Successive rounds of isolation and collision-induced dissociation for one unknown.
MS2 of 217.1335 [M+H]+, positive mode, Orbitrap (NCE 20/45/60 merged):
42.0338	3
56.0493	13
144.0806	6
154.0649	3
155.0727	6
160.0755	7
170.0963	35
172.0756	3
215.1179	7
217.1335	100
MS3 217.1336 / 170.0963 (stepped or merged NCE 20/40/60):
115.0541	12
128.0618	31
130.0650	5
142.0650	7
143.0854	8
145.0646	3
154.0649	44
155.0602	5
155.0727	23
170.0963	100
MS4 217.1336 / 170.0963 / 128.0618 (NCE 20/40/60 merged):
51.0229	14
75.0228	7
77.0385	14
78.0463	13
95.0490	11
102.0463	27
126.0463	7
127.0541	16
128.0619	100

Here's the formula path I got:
C13H17N2O+, minus CH5NO gives C12H12N+, minus C2H4N gives C10H8+
Formula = C13H16N2O
Smiles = Cc1ccc2c(c1)C1(CCNCC1)C(=O)N2
